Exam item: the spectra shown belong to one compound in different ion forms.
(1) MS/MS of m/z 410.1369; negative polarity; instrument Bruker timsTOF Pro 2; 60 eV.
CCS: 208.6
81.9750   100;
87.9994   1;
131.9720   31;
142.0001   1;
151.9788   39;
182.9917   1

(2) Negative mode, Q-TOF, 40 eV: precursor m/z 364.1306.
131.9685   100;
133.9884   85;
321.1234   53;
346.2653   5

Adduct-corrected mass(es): 365.1387 from 410.1369 as [M+HCOO]-, 365.1379 from 364.1306 as [M-H]-.
formula	C15H22F3N3O2S
fragments	from the [M+HCOO]- precursor, 151.9788 C4HF3NS-; 131.9720 C4F2NS-; 81.9750 C3NS-
smiles	CC(C)C1OCCCC1CNC(=O)NCc1nc(C(F)(F)F)cs1
